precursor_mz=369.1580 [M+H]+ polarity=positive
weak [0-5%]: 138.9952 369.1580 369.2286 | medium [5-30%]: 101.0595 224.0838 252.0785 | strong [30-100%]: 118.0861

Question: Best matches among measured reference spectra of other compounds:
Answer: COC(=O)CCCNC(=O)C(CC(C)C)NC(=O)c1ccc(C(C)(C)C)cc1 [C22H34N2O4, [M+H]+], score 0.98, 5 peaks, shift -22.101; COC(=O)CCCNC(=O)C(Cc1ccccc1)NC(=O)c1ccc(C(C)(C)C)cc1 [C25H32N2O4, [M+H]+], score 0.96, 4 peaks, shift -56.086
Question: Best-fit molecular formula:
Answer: C18H25ClN2O4
Question: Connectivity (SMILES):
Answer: O=C(NC(CC(C)C)C(=O)NCCCC(=O)OC)c1ccc(Cl)cc1
Question: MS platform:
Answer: Orbitrap ID-X
Question: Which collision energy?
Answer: 15% (normalized)
